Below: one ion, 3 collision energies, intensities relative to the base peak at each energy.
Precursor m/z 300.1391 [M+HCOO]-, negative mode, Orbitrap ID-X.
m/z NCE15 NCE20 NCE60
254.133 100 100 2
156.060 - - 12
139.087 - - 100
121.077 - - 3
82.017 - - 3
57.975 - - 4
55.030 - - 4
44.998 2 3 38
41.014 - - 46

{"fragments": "254.133 C12H20N3OS-; 156.060 C6H10N3S-", "formula": "C12H21N3OS", "smiles": "CC(C)(C)c1nsc(NCC2(O)CCCC2)n1"}
